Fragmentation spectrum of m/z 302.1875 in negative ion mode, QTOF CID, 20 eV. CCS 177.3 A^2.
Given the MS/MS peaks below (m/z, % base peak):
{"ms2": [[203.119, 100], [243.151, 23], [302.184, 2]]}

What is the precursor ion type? [M-H]-
Which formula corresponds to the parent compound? C17H25N3O2
Precursor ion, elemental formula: C17H24N3O2-
Peak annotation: 243.151 C15H19N2O-; 203.119 C12H15N2O-
SMILES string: CC(C)(CC(N)=O)NCC(=O)NC(c1ccccc1)C1CC1
